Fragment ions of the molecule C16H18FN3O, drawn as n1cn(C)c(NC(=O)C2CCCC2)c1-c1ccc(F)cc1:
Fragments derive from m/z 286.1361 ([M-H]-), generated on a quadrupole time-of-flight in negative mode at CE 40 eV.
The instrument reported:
202.0424 100 C10H5FN3O-
176.0628 85 C9H7FN3-
286.1371 53 C16H17FN3O-
268.1248 41 C16H15FN3-
175.0544 31
190.0791 24 C10H9FN3-
175.0591 9
111.0831 4
199.0546 3
189.0705 3
